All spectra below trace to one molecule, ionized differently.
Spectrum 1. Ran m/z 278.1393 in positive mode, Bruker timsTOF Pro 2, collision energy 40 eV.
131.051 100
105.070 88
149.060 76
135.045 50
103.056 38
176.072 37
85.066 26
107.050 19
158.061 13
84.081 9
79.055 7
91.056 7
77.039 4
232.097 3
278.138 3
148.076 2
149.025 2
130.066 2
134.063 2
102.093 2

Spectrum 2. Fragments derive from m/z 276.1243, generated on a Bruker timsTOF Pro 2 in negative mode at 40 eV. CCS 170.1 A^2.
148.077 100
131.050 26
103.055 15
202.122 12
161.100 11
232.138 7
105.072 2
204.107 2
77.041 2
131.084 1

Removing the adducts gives 277.1320 from 278.1393 as [M+H]+; 277.1316 from 276.1243 as [M-H]-.
formula	C15H19NO4
fragments	from the [M+H]+ precursor, 149.060 C9H9O2+; 135.045 C8H7O2+; 131.051 C9H7O+; 105.070 C8H9+; 103.056 C8H7+
smiles	CC1(NC(=O)CCc2ccc(C(=O)O)cc2)CCOC1
